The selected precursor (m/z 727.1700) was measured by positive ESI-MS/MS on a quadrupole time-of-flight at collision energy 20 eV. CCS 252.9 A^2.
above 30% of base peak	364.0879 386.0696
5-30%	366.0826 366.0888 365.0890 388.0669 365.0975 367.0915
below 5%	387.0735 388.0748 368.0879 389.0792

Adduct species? [2M+H]+. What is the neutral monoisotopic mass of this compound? 363.0808. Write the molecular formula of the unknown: C17H18ClN3O2S.
